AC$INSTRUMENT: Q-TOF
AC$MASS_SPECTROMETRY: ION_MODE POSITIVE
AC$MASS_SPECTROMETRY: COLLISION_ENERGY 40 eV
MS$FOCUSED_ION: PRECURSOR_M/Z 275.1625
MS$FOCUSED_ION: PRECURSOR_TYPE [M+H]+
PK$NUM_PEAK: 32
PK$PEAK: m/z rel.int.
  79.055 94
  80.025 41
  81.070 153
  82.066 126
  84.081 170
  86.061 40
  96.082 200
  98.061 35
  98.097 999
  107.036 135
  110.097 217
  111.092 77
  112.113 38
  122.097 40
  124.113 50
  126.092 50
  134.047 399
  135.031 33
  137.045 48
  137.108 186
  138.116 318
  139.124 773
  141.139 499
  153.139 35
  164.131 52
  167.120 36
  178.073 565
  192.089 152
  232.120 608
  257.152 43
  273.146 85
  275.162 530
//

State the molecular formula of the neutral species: C13H18N6O
Molecule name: 1-(2-{octahydro-1H-pyrido[1,2-a]pyrazin-2-yl}-2-oxoethyl)-1H-1,2,4-triazole-3-carbonitrile
Candidate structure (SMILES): N#Cc1ncn(CC(=O)N2CCN3CCCCC3C2)n1
